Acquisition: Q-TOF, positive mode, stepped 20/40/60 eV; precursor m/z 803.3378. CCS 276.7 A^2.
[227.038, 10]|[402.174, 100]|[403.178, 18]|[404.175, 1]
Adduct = [2M+H]+
Formula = C22H27NO4S
Rdbe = 10
Groups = amide, sulfone, methoxy, benzene ring, piperidine
Smiles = COCCS(=O)(=O)c1ccc(C(=O)N2CCCC(C)(c3ccccc3)C2)cc1
